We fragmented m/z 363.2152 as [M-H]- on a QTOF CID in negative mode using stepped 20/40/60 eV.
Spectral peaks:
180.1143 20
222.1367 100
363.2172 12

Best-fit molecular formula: C17H28N6O3
Top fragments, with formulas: 222.1367 C10H16N5O-, 180.1143 C9H14N3O-
Enter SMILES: CN(Cc1cc(=O)[nH]c(N)n1)C1CCN(C(=O)NCC2CCCCO2)C1
